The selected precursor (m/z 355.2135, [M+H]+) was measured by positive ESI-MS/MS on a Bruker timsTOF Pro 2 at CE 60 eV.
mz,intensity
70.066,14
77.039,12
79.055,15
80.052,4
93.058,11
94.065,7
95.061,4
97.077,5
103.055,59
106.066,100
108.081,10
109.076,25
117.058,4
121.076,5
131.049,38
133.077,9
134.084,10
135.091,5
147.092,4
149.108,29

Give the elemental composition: C20H26N4O2. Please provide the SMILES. CC(=O)NC(CC(=O)N1CCCC1c1c(C)n[nH]c1C)c1ccccc1.
